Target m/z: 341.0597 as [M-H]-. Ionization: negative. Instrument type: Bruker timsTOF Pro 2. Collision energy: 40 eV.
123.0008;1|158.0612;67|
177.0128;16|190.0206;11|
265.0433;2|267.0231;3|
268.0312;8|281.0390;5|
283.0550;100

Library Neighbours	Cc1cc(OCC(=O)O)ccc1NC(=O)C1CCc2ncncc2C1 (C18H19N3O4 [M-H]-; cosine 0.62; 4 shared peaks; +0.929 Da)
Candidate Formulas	C17H14N2O4S (-1.3 ppm), C10H20ClN4O3PS (-3.7 ppm), C9H18F4N2O3S2 (-7.4 ppm), C12H12ClFN6O3 (+7.7 ppm), C9H10F4N6O4 (-8.7 ppm); 113 CHNOPSFCl formulas within 10 ppm
Formula	C17H14N2O4S
Smiles	CC(=Cc1ccc(OCC(=O)O)cc1)c1nc2sccc2c(=O)[nH]1
Name	2-[4-(2-{4-oxo-3H,4H-thieno[2,3-d]pyrimidin-2-yl}prop-1-en-1-yl)phenoxy]acetic acid
